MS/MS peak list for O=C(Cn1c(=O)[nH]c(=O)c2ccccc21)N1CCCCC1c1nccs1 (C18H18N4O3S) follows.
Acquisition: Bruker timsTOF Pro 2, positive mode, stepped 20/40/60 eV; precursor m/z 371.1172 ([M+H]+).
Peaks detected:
MZ=84.081 RelativeIntensity=33.1 label=C5H10N+
MZ=86.006 RelativeIntensity=8.1 label=C3H4NS+
MZ=132.045 RelativeIntensity=100.0
MZ=169.080 RelativeIntensity=64.0 label=C8H13N2S+
MZ=175.051 RelativeIntensity=35.6 label=C9H7N2O2+
MZ=203.046 RelativeIntensity=25.0 label=C10H7N2O3+
MZ=371.118 RelativeIntensity=25.7 label=C18H19N4O3S+
Collision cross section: 182.8
